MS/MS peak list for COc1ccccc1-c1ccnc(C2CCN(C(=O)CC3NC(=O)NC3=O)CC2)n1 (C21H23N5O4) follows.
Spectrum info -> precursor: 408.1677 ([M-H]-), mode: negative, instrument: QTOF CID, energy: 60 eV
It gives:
96.0093 5 / 118.0298 15 /
119.0616 4 / 184.0640 4 /
197.0719 22 / 209.0745 5 /
224.0789 4 / 225.1012 7 /
237.1021 4 / 252.1138 39 /
254.1302 100 / 306.1197 4
